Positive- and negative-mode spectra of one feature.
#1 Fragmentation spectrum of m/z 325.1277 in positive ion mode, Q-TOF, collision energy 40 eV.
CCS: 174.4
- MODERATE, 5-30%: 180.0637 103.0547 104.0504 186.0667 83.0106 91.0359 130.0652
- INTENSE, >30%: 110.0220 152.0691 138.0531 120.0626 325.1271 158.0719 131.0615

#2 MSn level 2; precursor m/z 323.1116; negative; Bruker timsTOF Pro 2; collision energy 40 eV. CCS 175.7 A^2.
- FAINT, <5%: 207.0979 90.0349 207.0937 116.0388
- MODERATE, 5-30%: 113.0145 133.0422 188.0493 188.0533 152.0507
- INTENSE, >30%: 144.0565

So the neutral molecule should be 324.1204 from 325.1277 as [M+H]+, 324.1189 from 323.1116 as [M-H]-.
FORMULA	C15H15F3N4O
FRAGMENTS	from the [M-H]- precursor, 144.0565 C8H6N3-; 90.0349 C6H4N-
SMILES	O=C(Cn1cc(-c2ccccc2)nn1)N(CC(F)(F)F)C1CC1
